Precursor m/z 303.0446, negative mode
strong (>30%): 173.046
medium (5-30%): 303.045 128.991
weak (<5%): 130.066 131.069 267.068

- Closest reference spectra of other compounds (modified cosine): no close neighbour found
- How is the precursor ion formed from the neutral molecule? [M-H]-
- Molecular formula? C14H10ClFN4O
- Identify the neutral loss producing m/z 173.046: C6H4ClF
- Molecular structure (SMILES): Cc1ccn2c(NC(=O)c3cc(F)ccc3Cl)nnc2c1
- Which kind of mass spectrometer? Orbitrap ID-X
- Energy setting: 30% (normalized)
